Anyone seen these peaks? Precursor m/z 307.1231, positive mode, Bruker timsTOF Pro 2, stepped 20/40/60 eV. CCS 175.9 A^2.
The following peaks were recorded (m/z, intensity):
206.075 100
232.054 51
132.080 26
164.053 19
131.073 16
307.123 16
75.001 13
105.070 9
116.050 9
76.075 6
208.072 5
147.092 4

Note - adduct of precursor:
[M+H]+
Proposed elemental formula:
C14H18N4O2S
Proposed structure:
Cc1cc(C)cc(-c2nnc(NC(=O)NC(C)CO)s2)c1
